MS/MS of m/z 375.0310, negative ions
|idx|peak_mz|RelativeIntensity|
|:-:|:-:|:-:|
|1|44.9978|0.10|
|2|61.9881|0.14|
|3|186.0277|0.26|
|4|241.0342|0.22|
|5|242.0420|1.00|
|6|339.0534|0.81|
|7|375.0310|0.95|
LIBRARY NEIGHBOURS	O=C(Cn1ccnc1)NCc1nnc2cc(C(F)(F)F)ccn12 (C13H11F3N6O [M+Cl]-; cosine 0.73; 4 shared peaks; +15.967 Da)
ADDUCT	[M+Cl]-
NEUTRAL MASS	340.0606
CANDIDATE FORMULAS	C13H10F2N4O5 (-1.0 ppm), C16H9FN4O4 (+2.4 ppm), C14H11F3N4OS (+3.0 ppm), C12H8N10OS (+3.7 ppm); 56 CHNOPSFCl formulas within 5 ppm
FORMULA	C14H11F3N4OS
SMILES	O=C(Cc1ccsc1)NCc1nnc2cc(C(F)(F)F)ccn12
INSTRUMENT	Orbitrap ID-X, MSn scans merged into one pseudo-MS2
COLLISION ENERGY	merged NCE 15/20/40/60
